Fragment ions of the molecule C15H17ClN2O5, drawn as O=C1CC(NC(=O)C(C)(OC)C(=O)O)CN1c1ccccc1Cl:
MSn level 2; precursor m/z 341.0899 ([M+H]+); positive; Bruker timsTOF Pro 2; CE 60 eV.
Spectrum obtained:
m/z 111.000 (26)[C6H4Cl+] m/z 117.058 (12)[C8H7N+] m/z 130.066 (100)[C9H8N+] m/z 138.012 (50)[C7H5ClN+] m/z 166.043 (16)[C9H9ClN+] m/z 194.037 (16)[C10H9ClNO+]
CCS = 173.9
